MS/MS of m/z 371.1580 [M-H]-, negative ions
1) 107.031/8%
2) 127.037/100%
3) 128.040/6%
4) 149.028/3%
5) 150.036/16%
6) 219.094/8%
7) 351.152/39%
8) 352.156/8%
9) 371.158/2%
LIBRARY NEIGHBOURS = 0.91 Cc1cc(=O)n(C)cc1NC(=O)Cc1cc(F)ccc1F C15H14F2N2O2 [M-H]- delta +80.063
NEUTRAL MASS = 372.1649
FORMULA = C21H22F2N2O2
GROUPS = amide; benzene ring; pyrrolidine; aryl fluoride
SMILES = O=C(Cc1cccc(F)c1F)NC1CCN(C(=O)CCc2ccccc2)C1
INSTRUMENT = Bruker timsTOF Pro 2
COLLISION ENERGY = stepped 20/40/60 eV
CCS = 193.2
